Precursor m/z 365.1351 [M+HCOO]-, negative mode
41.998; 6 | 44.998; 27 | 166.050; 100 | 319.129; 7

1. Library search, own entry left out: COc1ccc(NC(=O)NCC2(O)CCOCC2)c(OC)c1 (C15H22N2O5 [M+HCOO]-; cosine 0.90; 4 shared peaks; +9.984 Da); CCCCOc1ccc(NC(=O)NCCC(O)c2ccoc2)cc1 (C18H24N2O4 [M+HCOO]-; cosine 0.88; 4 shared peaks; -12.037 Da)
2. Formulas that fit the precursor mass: C16H20N2O5 (-1.0 ppm), C15H26FO2PS (-1.9 ppm), C10H21N6O4P (+2.2 ppm), C9H17FN8O4 (+3.8 ppm), C13H21FN2O6 (-4.6 ppm); 24 CHNOPSFCl formulas within 5 ppm
3. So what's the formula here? C16H20N2O5
4. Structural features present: alcohol, methoxy, urea, benzene ring, furan
5. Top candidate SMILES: COc1cccc(NC(=O)NCC(C)(O)c2ccco2)c1OC
6. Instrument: Orbitrap ID-X
7. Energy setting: NCE 20%
